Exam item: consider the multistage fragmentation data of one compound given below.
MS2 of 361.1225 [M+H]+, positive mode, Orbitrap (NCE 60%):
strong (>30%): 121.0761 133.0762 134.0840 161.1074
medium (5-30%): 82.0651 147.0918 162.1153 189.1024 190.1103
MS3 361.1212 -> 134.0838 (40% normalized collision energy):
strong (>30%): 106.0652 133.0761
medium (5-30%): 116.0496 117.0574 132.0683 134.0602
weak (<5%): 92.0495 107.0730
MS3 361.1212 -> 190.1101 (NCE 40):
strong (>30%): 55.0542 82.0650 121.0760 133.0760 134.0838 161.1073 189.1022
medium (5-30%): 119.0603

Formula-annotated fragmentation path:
C18H21N2O4S+ -(C10H11O4S)-> C8H10N2+
C18H21N2O4S+ -(C7H7O3S)-> C11H14N2O+
1. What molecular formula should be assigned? C18H20N2O4S
2. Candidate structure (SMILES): C1(=O)CCCCN1c1cccc(NS(=O)(=O)c2ccc(OC)cc2)c1
